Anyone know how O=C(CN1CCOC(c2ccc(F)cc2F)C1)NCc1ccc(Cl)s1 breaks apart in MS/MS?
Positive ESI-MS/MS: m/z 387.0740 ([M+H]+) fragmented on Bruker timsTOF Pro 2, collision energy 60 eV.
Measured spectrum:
**>30%** 130.9723
**5-30%** 127.0358,166.0466,86.9998
**<5%** 182.0779,168.0627,141.0517,94.9952,153.0422,121.0451,78.9407,154.0458,148.0555,96.0028,101.0387
